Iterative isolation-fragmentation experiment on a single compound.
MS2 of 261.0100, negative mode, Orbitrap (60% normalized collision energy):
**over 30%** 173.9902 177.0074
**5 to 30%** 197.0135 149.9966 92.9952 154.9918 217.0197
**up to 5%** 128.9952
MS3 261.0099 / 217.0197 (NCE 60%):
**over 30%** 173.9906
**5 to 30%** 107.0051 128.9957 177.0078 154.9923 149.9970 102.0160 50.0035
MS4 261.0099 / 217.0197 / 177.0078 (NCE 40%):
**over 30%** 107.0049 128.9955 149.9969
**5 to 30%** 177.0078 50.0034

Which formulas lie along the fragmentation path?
C7H3F6N2O2-, minus CO2 gives C6H3F6N2-, minus F2H2 gives C6HF4N2-
{"adduct": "[M-H]-", "formula": "C7H4F6N2O2", "smiles": "Cn1nc(C(F)(F)F)c(C(=O)O)c1C(F)(F)F"}
